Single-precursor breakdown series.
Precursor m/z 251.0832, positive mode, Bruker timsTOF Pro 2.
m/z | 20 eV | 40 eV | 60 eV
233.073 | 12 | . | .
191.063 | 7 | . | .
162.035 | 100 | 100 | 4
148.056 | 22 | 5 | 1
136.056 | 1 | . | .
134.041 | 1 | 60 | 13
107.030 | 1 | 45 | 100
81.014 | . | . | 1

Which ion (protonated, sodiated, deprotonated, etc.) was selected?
[M+H]+
Note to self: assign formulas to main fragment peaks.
233.073 C12H10FN2O2+, 162.035 C9H5FNO+, 134.041 C8H5FN+
Which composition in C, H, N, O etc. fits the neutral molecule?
C12H11FN2O3
Connectivity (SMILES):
C(=O)(NCCC(=O)O)c1cc2c(F)cccc2[nH]1
